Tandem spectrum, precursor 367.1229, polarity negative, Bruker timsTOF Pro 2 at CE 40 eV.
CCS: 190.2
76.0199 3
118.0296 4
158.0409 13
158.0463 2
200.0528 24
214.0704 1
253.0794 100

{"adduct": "[M-H]-", "formula": "C16H18F2N4O4", "smiles": "Cc1noc(C2(NC(=O)c3ccc(OCC(F)F)nc3)CCOCC2)n1"}
